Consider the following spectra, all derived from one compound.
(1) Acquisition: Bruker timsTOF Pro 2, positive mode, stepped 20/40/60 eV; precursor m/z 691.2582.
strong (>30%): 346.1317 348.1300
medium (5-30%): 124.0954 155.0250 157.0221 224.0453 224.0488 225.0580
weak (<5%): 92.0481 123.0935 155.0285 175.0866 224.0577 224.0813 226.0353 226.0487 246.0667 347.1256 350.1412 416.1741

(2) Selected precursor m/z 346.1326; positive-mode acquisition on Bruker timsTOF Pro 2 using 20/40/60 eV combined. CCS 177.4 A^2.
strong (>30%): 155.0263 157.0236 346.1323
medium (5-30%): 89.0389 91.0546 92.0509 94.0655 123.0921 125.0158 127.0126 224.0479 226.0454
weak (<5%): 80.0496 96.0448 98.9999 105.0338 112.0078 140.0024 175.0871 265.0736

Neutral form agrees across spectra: 345.1255 from 691.2582 as [2M+H]+; 345.1253 from 346.1326 as [M+H]+.
Molecular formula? C18H20ClN3O2. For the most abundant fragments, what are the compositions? from the [M+H]+ precursor, 224.0479 C11H11ClNO2+; 155.0263 C8H8ClO+; 125.0158 C7H6Cl+; 94.0655 C6H8N+; 92.0509 C6H6N+. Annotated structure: c1ccncc1C1C(NCc2cc(OC)ccc2Cl)CC(=O)N1C. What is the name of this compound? (4R,5S)-4-{[(2-chloro-5-methoxyphenyl)methyl]amino}-1-methyl-5-(pyridin-3-yl)pyrrolidin-2-one.
